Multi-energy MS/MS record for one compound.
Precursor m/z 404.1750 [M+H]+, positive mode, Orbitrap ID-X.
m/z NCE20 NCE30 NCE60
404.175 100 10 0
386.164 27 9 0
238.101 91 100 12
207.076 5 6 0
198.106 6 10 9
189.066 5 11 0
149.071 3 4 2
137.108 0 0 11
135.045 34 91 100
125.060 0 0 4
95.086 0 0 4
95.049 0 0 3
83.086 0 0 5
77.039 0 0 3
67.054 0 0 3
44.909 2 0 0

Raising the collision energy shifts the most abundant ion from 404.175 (C19H26N5O3S+) to 135.045 (C8H7O2+).
Formula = C19H25N5O3S
Smiles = COc1ccc(C(=O)NNC(=O)CSc2nnc(C3CCCCC3)n2C)cc1
